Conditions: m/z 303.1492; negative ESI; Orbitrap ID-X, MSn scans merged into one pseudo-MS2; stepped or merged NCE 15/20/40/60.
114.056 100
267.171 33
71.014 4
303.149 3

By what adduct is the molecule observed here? [M+Cl]-. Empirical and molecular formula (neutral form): C14H24N2O3. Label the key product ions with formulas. 267.171 C14H23N2O3-; 114.056 C5H8NO2-; 71.014 C3H3O2-. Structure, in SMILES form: CC(NC(=O)NC1CC(C(=O)O)C1)C1CCCCC1.
